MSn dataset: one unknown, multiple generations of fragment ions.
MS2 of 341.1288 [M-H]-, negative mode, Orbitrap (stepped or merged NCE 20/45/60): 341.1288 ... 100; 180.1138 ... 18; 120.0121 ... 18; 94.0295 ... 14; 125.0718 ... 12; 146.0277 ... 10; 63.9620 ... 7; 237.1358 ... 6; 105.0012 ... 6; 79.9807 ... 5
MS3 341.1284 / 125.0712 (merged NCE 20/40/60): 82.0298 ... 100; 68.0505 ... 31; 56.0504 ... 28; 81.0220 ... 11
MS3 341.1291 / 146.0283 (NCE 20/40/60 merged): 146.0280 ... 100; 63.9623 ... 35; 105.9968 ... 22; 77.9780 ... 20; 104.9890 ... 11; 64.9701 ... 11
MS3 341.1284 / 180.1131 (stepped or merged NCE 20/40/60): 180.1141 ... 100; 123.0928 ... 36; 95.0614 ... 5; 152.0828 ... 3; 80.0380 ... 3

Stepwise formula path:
C14H21N4O4S-, minus C9H13N3O2 gives C5H8NO2S-
C14H21N4O4S-, minus C5H7NO3S gives C9H14N3O-
1. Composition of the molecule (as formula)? C14H22N4O4S
2. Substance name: N-[1-(1,3-dimethyl-2,4-dioxo-1,2,3,4-tetrahydropyrimidin-5-yl)piperidin-4-yl]cyclopropanesulfonamide
3. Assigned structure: N(C1CCN(c2cn(C)c(=O)n(C)c2=O)CC1)S(=O)(=O)C1CC1
